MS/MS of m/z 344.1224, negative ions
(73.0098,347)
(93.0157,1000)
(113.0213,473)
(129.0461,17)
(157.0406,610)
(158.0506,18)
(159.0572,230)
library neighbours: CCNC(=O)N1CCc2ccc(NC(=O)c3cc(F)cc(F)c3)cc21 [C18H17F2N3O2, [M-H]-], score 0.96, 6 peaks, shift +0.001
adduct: [M-H]-
candidate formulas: C20H21ClFNO (+0.3 ppm), C18H17F2N3O2 (+2.3 ppm), C12H19N5O7 (+3.6 ppm), C17H25Cl2NO2 (+10.0 ppm); 66 CHNOPSFCl formulas within 10 ppm
formula: C18H17F2N3O2
groups: amide; urea; benzene ring; aryl fluoride
smiles: CCNC(=O)N1CCc2ccc(NC(=O)c3cccc(F)c3F)cc21
instrument: Bruker timsTOF Pro 2
collision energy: 60 eV
ccs: 183.4
